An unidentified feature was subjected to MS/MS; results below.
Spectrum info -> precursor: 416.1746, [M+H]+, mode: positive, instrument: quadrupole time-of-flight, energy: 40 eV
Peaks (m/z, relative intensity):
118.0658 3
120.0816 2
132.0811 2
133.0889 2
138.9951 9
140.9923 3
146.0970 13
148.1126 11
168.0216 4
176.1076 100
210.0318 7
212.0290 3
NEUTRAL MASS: 415.1663
PRECURSOR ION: C22H27ClN3O3+
FRAGMENTS: 176.1076 C11H14NO+, 148.1126 C10H14N+, 146.0970 C10H12N+
FORMULA: C22H26ClN3O3
RDBE: 11
GROUPS: amide, aniline nitrogen, benzene ring, morpholine, aryl chloride
SMILES: CN(Cc1ccccc1N1CCOCC1)C(=O)CCNC(=O)c1ccc(Cl)cc1
